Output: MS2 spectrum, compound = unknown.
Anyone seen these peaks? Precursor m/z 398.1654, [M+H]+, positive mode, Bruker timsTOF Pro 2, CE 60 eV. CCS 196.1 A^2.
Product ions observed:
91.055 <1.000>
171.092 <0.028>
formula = C20H23N5O2S
smiles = O=S(=O)(c1cccnc1)N1CCN(Cc2cnn(Cc3ccccc3)c2)CC1
name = 1-[(1-benzyl-1H-pyrazol-4-yl)methyl]-4-(pyridine-3-sulfonyl)piperazine
